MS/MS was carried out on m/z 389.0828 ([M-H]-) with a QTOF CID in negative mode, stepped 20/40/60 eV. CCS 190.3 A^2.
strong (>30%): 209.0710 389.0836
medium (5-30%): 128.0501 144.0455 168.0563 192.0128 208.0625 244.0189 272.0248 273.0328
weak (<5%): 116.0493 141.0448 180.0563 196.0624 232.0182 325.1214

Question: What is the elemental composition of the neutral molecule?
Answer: C19H14N6O2S
Question: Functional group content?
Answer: aniline nitrogen, nitrile, sulfonamide, benzene ring, pyridine
Question: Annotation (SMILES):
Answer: n1c(NS(=O)(=O)c2cccc3cccnc23)ncn1Cc1ccc(C#N)cc1
